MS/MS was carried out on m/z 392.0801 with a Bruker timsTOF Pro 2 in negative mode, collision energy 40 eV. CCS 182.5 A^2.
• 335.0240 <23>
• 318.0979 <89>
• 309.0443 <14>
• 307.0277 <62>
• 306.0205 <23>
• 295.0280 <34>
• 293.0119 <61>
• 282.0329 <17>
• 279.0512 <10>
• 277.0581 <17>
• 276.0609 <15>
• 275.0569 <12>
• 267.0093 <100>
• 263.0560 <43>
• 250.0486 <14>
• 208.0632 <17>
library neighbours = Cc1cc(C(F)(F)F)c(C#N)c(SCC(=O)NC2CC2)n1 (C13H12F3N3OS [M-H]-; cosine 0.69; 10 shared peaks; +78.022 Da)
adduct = [M-H]-
candidate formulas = C18H20Cl2F3NO (-0.1 ppm), C17H14F3N5OS (+0.7 ppm), C16H13F2N5O5 (-2.8 ppm), C11H19F3N3O7P (-9.9 ppm); 162 CHNOPSFCl formulas within 10 ppm
formula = C17H14F3N5OS
groups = amide, thioether, benzene ring, pyrazole, pyrimidine, trifluoromethyl
smiles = C=CCNC(=O)CSc1nc(C(F)(F)F)nc2c1cnn2-c1ccccc1
name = 2-{[1-phenyl-6-(trifluoromethyl)-1H-pyrazolo[3,4-d]pyrimidin-4-yl]sulfanyl}-N-(prop-2-en-1-yl)acetamide
